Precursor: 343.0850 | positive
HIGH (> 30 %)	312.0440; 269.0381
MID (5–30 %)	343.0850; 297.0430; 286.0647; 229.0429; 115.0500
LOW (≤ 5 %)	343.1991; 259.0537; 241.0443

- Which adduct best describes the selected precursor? [M+H]+
- exact_mass_neutral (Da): 342.0787
- Candidate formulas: C11H15ClN8OS (-0.2 ppm), C11H20ClF4O3P (+0.7 ppm), C16H14N4O3S (-2.7 ppm), C16H20ClO4P (-3.1 ppm); 52 CHNOPSFCl formulas within 5 ppm
- Which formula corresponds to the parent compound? C16H14N4O3S
- Fragment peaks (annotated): 312.0440 C15H10N3O3S+; 297.0430 C14H9N4O2S+; 286.0647 C14H12N3O2S+; 269.0381 C14H9N2O2S+; 229.0429 C12H9N2OS+; 115.0500 C4H7N2O2+
- Ring/double-bond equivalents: 12
- Predicted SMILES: CNC(=O)NC(=O)Cn1cnc2sc(-c3ccccc3)cc2c1=O
- Common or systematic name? N-(methylcarbamoyl)-2-(4-oxo-6-phenylthieno[2,3-d]pyrimidin-3-yl)acetamide
- Instrument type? Orbitrap ID-X
- Collision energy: 15% (normalized)
